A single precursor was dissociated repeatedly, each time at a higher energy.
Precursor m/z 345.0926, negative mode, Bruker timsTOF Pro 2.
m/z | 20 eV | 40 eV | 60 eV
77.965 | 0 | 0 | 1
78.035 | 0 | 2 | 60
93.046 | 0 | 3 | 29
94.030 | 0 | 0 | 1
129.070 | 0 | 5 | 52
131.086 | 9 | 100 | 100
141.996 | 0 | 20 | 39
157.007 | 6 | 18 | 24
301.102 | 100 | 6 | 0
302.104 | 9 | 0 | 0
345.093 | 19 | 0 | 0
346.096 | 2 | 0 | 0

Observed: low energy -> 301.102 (C16H17N2O2S-) base peak; high energy -> 131.086 (C10H11-) base peak.
What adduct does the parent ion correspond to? [M-H]-
Annotated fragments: 301.102 C16H17N2O2S-, 157.007 C5H5N2O2S-, 141.996 C5H4NO2S-, 131.086 C10H11-, 129.070 C10H9-, 78.035 C5H4N-
Give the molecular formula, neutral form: C17H18N2O4S
Proposed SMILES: c1ccc(S(=O)(=O)N2CC(C(=O)O)C(c3cccc(C)c3)C2)cn1
